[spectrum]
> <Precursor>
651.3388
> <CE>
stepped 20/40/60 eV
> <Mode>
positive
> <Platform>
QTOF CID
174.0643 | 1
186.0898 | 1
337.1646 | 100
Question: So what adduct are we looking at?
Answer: [2M+Na]+
Question: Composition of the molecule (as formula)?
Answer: C17H22N4O2
Question: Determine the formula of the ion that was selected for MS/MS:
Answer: C34H44N8NaO4+
Question: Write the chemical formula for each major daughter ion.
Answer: 337.1646 C17H22N4NaO2+
Question: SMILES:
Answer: CC(C)n1ccc(NC(=O)N2CCOC(c3ccccc3)C2)n1
Question: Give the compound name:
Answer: 2-phenyl-N-[1-(propan-2-yl)-1H-pyrazol-3-yl]morpholine-4-carboxamide
